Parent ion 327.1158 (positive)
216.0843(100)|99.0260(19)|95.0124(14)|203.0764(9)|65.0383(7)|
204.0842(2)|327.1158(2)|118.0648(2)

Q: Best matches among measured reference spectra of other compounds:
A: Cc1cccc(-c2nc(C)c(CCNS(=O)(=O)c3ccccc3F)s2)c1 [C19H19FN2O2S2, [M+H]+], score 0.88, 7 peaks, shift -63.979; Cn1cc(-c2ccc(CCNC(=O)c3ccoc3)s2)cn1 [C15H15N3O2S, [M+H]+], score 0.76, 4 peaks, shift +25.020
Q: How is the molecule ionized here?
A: [M+H]+
Q: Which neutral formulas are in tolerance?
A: C18H18N2O2S (-1.2 ppm), C12H17F3N2O5 (-1.3 ppm), C26H14 (-3.1 ppm), C14H21ClF2O4 (-3.4 ppm), C9H18F4N2O6 (-4.8 ppm); 33 CHNOPSFCl formulas within 5 ppm
Q: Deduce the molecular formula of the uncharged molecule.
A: C18H18N2O2S
Q: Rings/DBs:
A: 11
Q: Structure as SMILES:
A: Cc1cccc(-c2nc(C)c(CCNC(=O)c3ccco3)s2)c1
Q: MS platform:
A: Orbitrap ID-X
Q: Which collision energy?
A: NCE 45
